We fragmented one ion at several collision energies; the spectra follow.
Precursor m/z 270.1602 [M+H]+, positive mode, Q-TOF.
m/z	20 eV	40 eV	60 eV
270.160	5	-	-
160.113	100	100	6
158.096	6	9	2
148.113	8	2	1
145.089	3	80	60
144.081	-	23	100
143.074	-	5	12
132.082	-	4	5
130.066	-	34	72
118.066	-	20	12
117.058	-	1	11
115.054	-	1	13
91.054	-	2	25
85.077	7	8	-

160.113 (C11H14N+) is most intense at low collision energy but is overtaken by 144.081 (C10H10N+) at high collision energy.
{"fragments": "160.113 C11H14N+, 145.089 C10H11N+, 144.081 C10H10N+, 143.074 C10H9N+, 130.066 C9H8N+, 118.066 C8H8N+, 117.058 C8H7N+, 115.054 C9H7+", "formula": "C16H19N3O", "smiles": "c1cc2c(c(NCc3nc(C4CC4)no3)c1)CCCC2"}
